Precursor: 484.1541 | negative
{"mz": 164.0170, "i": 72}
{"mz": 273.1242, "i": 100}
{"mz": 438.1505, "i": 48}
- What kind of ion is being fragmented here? [M+HCOO]-
- Elemental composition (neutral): C23H25N3O4S
- Formula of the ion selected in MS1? C24H26N3O6S-
- Product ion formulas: 438.1505 C23H24N3O4S-, 273.1242 C15H17N2O3-, 164.0170 C8H6NOS-
- Which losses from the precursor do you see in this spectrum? CH2O2 (formic acid from the adduct) to 438.1505
- What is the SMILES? C1CCN(C(=O)C(Cc2ccccc2)NC(=O)C(O)C(O)c2nc3ccccc3s2)C1
- Which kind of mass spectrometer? Orbitrap ID-X
- Collision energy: NCE 15
